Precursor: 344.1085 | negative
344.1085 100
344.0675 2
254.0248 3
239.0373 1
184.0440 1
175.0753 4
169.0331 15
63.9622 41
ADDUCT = [M-H]-
NEUTRAL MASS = 345.1147
FORMULA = C17H19N3O3S
FRAGMENTS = 169.0331 C8H9O2S-; 63.9622 O2S-
RDBE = 10
SMILES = Cn1nccc1-c1ccc(CNS(=O)(=O)Cc2cccc(C)c2)o1
INSTRUMENT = Orbitrap ID-X
COLLISION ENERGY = 20% (normalized)
